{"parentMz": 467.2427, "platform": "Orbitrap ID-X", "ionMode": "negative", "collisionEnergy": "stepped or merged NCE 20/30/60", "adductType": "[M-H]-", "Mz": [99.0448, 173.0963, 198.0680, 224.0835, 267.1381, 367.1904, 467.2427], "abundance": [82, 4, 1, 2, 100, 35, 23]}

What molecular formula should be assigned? C28H36O6. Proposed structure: CCC(C)(Oc1ccc(C2(c3ccc(OC(C)(CC)C(=O)O)cc3)CCCCC2)cc1)C(=O)O. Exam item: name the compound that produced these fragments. clinofibrate.
